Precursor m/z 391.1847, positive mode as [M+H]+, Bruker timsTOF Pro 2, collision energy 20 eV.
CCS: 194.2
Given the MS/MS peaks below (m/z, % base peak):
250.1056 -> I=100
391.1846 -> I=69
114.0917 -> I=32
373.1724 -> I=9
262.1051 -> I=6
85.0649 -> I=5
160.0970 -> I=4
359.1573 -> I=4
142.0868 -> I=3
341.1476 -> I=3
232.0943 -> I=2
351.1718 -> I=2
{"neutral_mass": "390.1766", "precursor_ion": "C18H26F3N2O4+", "fragments": "373.1724 C18H24F3N2O3+; 262.1051 C12H15F3NO2+; 250.1056 C11H15F3NO2+; 114.0917 C6H12NO+; 85.0649 C5H9O+", "neutral_losses": "H2O (water) to 373.1724", "formula": "C18H25F3N2O4", "groups": "amide; alcohol; methoxy; secondary amine; benzene ring; piperidine; trifluoromethyl", "smiles": "COC1(C(=O)N(C)CC(O)COc2ccc(C(F)(F)F)cc2)CCNCC1"}
